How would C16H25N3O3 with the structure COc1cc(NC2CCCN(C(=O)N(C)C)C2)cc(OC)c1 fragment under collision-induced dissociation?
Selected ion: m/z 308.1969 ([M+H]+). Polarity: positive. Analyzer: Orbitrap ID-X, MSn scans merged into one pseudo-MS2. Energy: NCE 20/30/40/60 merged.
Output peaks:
56.013[16] (C2H2NO+) | 67.054[66] (C5H7+) | 72.044[81] (C3H6NO+)
84.081[11] (C5H10N+) | 110.060[20] (C6H8NO+) | 155.118[67] (C8H15N2O+)
160.076[27] (C10H10NO+) | 166.086[32] (C9H12NO2+) | 172.076[15] (C11H10NO+)
187.099[12] (C12H13NO+) | 188.071[18] (C11H10NO2+) | 190.086[30] (C11H12NO2+)
203.094[34] (C12H13NO2+) | 218.118[100] (C13H16NO2+) | 263.139[84] (C14H19N2O3+)
308.197[35] (C16H26N3O3+)
